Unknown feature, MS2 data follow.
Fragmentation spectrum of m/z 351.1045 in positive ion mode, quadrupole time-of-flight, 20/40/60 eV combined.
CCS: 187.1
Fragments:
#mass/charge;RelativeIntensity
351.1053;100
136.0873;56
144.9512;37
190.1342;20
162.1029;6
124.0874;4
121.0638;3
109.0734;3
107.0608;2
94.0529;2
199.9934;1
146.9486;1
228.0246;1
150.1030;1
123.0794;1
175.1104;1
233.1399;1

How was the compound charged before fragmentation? [M+H]+. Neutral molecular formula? C16H19ClN4OS. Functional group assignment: amide, aniline nitrogen, piperidine, thiophene, pyrimidine, aryl chloride. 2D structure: CCc1cc(N2CCC(NC(=O)c3sccc3Cl)CC2)ncn1.
